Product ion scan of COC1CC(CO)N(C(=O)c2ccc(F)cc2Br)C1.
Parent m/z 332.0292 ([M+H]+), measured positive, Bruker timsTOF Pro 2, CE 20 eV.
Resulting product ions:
82.0663 4 C5H8N+
114.0921 28 C6H12NO+
200.9353 100 C7H3BrFO+
281.9924 3 C12H10BrFNO+
314.0193 40 C13H14BrFNO2+
332.0301 63 C13H16BrFNO3+
CCS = 159.4
